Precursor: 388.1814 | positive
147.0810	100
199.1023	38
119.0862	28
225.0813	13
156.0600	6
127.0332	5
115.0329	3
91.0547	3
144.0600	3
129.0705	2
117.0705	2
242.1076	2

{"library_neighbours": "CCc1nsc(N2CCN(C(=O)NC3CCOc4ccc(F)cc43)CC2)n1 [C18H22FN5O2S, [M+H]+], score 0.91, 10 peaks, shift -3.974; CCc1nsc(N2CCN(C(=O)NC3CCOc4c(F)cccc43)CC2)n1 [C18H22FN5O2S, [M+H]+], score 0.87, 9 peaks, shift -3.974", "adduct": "[M+H]+", "neutral_mass": "387.1729", "candidate_formulas": "C16H23F6N3O (-1.1 ppm), C19H25N5O2S (+3.2 ppm), C14H31FN3O4PS (-4.1 ppm), C11H23F6N5O3 (+9.3 ppm); 80 CHNOPSFCl formulas within 10 ppm", "formula": "C19H25N5O2S", "precursor_ion": "C19H26N5O2S+", "fragments": "225.0813 C9H13N4OS+, 199.1023 C8H15N4S+, 156.0600 C6H10N3S+, 147.0810 C10H11O+, 119.0862 C9H11+", "diagnostic_ions": "91.0547 = benzyl/tropylium", "groups": "urea; benzene ring; piperazine", "smiles": "CCc1nsc(N2CCN(C(=O)NC3CCOc4c(C)cccc43)CC2)n1", "instrument": "Bruker timsTOF Pro 2", "collision_energy": "40 eV", "ccs": "183.0"}
